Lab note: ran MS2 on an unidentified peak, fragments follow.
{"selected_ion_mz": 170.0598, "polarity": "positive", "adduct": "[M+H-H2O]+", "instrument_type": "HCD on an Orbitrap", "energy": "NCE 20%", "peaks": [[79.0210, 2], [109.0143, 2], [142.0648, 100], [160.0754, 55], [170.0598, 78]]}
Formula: C11H9NO2
Groups: carboxylic acid; benzene ring; pyridine
Smiles: O=C(O)Cc1cccc2cccnc12
Name: Quinolin-8-yl-acetic acid
